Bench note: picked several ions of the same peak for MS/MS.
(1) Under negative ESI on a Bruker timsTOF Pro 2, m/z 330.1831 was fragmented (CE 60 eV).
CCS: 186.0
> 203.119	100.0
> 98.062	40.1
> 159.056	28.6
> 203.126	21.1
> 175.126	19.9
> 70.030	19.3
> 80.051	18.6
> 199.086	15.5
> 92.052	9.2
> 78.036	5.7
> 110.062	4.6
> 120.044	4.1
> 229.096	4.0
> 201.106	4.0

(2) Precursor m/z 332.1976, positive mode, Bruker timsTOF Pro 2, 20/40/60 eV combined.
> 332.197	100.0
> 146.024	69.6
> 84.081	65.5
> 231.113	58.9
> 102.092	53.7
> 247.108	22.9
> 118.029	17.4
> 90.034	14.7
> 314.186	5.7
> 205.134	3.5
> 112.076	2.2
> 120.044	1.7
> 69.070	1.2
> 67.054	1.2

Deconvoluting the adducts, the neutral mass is 331.1904 from 330.1831 as [M-H]-, 331.1903 from 332.1976 as [M+H]+.
{"formula": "C18H25N3O3", "fragments": "from the [M-H]- precursor, 203.119 C12H15N2O-, 175.126 C11H15N2-, 159.056 C9H7N2O-, 98.062 C5H8NO-, 70.030 C3H4NO-", "smiles": "O=C(Nc1cccc(C(=O)N2CCCCC2)c1)N1CCCC(O)C1", "name": "3-hydroxy-N-[3-(piperidine-1-carbonyl)phenyl]piperidine-1-carboxamide"}
